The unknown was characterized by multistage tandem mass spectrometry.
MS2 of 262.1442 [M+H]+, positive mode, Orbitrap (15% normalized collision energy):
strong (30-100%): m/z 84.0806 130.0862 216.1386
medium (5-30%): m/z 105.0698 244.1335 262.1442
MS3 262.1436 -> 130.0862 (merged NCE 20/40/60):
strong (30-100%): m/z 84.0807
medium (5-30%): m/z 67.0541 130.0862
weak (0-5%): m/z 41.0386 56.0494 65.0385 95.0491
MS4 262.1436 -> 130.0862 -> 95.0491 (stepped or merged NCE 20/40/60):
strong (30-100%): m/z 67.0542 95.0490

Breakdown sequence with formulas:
C15H20NO3+ -(C9H8O)-> C6H12NO2+ -(H5NO)-> C6H7O+
- Anyone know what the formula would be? C15H19NO3
- Suggested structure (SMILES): c1cc(C)cc(CC(=O)NC2(C(=O)O)CCCC2)c1
